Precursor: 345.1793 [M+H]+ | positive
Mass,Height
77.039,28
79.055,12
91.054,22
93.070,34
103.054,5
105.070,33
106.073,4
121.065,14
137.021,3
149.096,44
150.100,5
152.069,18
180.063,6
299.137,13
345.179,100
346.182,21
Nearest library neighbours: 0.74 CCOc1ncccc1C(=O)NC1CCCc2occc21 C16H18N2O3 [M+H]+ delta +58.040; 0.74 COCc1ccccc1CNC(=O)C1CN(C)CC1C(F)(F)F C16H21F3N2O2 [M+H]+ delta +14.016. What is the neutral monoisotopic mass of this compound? 344.1712. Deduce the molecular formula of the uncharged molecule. C17H23F3N2O2. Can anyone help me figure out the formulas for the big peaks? 299.137 C15H18F3N2O+; 152.069 C6H9F3N+; 149.096 C10H13O+; 121.065 C8H9O+; 105.070 C8H9+; 93.070 C7H9+; 91.054 C7H7+; 77.039 C6H5+. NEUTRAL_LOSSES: C2H6O (ethanol) to 299.137. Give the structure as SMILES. CCOCc1ccc(CNC(=O)C2CN(C)CC2C(F)(F)F)cc1. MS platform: Bruker timsTOF Pro 2. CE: 20/40/60 eV combined. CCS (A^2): 184.9.
